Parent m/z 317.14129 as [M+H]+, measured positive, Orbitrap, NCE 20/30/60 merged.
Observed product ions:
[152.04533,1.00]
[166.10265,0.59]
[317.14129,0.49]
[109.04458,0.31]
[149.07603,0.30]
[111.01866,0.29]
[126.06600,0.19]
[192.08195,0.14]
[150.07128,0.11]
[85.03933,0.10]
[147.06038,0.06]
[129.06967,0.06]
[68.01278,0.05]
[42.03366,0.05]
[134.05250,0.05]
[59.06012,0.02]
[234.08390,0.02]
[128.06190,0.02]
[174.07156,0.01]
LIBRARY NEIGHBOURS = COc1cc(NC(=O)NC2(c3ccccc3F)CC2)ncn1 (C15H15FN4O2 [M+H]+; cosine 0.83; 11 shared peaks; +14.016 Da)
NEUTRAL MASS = 316.1336
CANDIDATE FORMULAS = C16H17FN4O2 (+1.5 ppm), C10H23Cl2FN6 (-1.6 ppm), C13H21ClF4N2 (+3.4 ppm), C8H21FN6O4S (+3.5 ppm), C12H25FO6S (-5.0 ppm); 21 CHNOPSFCl formulas within 5 ppm
FORMULA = C16H17FN4O2
PRECURSOR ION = C16H18FN4O2+
DIAGNOSTIC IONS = 109.04458 = fluorobenzyl
SMILES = COc1cc(NC(=O)N2CCc3cccc(F)c3C2C)ncn1
